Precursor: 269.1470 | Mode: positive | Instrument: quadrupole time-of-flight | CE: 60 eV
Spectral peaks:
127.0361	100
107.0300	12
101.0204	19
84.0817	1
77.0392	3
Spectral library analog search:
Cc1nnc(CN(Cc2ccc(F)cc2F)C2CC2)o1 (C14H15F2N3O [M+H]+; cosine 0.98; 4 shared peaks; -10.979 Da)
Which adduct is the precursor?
[M+H]+
Formulas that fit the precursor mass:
C16H22ClF (+1.2 ppm), C9H24N4OS2 (+2.1 ppm), C14H18F2N2O (+3.7 ppm), C7H15F3N8 (+9.5 ppm); 17 CHNOPSFCl formulas within 10 ppm
Deduce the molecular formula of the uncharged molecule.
C14H18F2N2O
Can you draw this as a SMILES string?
NC1CCC(CC(=O)NCc2ccc(F)c(F)c2)C1
